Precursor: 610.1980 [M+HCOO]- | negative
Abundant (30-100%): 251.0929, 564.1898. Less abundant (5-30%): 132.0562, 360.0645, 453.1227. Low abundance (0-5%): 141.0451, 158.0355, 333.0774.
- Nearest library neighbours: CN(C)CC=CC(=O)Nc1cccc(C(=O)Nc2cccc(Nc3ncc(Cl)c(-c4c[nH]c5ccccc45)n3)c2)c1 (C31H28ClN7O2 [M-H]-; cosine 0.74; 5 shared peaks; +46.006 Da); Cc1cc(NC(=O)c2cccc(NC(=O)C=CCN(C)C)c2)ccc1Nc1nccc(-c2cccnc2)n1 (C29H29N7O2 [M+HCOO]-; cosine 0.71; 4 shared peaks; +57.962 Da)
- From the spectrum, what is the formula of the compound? C31H28ClN7O2
- Interpreted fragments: 564.1898 C31H27ClN7O2-, 453.1227 C25H18ClN6O-
- What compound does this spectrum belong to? THZ1
- Best-matching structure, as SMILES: CN(C)CC=CC(=O)Nc1ccc(C(=O)Nc2cccc(Nc3ncc(Cl)c(-c4c[nH]c5ccccc45)n3)c2)cc1
- Instrument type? Orbitrap ID-X
- Which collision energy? merged NCE 15/20/60
